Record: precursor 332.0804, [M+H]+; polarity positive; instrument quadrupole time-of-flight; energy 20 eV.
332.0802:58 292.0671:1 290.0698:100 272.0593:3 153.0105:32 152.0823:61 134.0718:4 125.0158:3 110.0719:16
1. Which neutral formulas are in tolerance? C16H14ClN3O3 (+2.3 ppm), C7H15F5N3O4P (+3.3 ppm), C17H9N5O3 (+7.8 ppm), C13H18ClN3O3S (-7.9 ppm), C11H16F3NO5S (+9.0 ppm); 77 CHNOPSFCl formulas within 10 ppm
2. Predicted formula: C16H14ClN3O3
3. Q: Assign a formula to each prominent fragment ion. 290.0698 C14H13ClN3O2+; 153.0105 C8H6ClO+; 152.0823 C7H10N3O+; 134.0718 C7H8N3+; 110.0719 C5H8N3+
4. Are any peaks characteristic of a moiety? 125.0158 = chlorobenzyl
5. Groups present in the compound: amide, benzene ring, pyridine, aryl chloride
6. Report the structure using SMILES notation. c1cc(Cl)cc2c1OCC2C(=O)Nc1ncccc1NC(C)=O
7. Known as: 5-chloro-N-(3-acetamidopyridin-2-yl)-2,3-dihydro-1-benzofuran-3-carboxamide
